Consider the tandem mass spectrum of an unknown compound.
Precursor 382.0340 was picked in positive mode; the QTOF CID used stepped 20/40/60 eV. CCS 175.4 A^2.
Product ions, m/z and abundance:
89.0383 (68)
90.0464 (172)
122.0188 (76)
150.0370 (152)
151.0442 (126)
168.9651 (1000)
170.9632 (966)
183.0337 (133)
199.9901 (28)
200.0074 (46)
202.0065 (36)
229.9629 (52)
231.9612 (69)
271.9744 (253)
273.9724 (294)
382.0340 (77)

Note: [M+H]+ assumed; M = 382.0340 - 1.0073 = 381.0267 Da.
The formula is C14H16BrN5OS (+2.2 ppm, RDBE 9).
Given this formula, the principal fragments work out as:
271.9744 C10H11BrNOS+, loss of C4H6N4
229.9629 C8H9BrNS+, loss of C6H8N4O
200.0074 C8H11BrN+, loss of C6H6N4OS
183.0337 C6H7N4OS+, loss of C8H10BrN
168.9651 C7H6Br+, loss of C7H11N5OS
90.0464 C7H6+, loss of C7H11BrN5OS
89.0383 C7H5+, loss of C7H12BrN5OS
Q: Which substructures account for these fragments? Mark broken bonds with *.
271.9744 *SCC(=O)N(C)Cc1ccccc1Br
200.0074 *N(C)Cc1ccccc1Br
183.0337 *C(=O)CSc1nnnn1C1CC1
168.9651 *Cc1ccccc1Br
The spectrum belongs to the C14H16BrN5OS compound CN(Cc1ccccc1Br)C(=O)CSc1nnnn1C1CC1.
